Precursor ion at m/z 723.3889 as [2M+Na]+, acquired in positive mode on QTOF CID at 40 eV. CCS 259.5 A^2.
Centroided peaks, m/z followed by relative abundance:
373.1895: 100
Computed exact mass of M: 350.1994. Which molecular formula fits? C22H26N2O2. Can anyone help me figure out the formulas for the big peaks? 373.1895 C22H26N2NaO2+.
